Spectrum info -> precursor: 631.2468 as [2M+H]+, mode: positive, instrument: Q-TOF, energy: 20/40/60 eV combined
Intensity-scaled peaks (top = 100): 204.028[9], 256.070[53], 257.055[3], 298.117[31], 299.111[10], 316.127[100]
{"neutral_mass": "315.1195", "formula": "C14H16F3N3O2", "rdbe": "7", "smiles": "NC12CCC1CN(C(=O)c1cccn(CC(F)(F)F)c1=O)C2"}
